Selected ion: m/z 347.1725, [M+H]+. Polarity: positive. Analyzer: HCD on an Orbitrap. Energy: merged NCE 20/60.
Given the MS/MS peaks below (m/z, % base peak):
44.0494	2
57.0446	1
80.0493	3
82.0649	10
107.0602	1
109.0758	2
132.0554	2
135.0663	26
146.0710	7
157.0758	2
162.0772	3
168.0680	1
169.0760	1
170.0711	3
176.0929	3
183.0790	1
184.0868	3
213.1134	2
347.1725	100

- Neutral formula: C18H18N8
- Compound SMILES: Cc1nnc2ccc(N3CC4CN(c5cccnc5C#N)CC4C3)nn12
